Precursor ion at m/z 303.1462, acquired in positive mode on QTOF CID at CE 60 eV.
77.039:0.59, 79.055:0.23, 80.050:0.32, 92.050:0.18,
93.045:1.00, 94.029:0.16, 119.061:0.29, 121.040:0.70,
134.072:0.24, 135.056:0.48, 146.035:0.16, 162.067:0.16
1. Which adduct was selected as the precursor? [M+H]+
2. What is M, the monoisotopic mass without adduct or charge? 302.1379
3. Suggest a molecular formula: C15H18N4O3
4. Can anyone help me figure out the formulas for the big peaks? 135.056 C7H7N2O+, 134.072 C7H8N3+, 121.040 C6H5N2O+, 119.061 C7H7N2+, 93.045 C5H5N2+, 80.050 C5H6N+, 79.055 C6H7+, 77.039 C6H5+
5. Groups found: alcohol, urea, piperidine, pyrrolidine, furan, pyrazole
6. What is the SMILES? Cn1cc(NC(=O)N2CC3C(CO)C3C2)c(-c2ccco2)n1
